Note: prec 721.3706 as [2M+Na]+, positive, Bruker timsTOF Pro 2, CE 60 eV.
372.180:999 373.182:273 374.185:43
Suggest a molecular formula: C20H23N5O.
